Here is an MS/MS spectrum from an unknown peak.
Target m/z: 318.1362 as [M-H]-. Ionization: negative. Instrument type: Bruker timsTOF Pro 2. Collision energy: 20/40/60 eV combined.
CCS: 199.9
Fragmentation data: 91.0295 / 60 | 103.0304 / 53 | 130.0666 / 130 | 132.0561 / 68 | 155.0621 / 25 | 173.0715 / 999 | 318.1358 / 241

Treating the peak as [M-H]- leaves a neutral of 318.1362 + 1.0073 = 319.1435 Da.
32 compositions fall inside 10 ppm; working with C18H17N5O (+0.5 ppm; RDBE 13).
The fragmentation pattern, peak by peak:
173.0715 C10H9N2O-, loss of C8H7N3
132.0561 C7H6N3-, loss of C11H10N2O
130.0666 C9H8N-, loss of C9H8N4O
103.0304 C6H3N2-, loss of C12H13N3O
For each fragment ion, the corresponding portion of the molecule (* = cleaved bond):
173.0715 *NC(=O)c1cc2ccc(C)cc2[nH]1
132.0561 *Cc1nnc2ccccn12
130.0666 *c1cc2ccc(C)cc2[nH]1
This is 6-methyl-N-(2-{[1,2,4]triazolo[4,3-a]pyridin-3-yl}ethyl)-1H-indole-2-carboxamide (C18H17N5O): Cc1ccc2cc(C(=O)NCCc3nnc4ccccn34)[nH]c2c1
A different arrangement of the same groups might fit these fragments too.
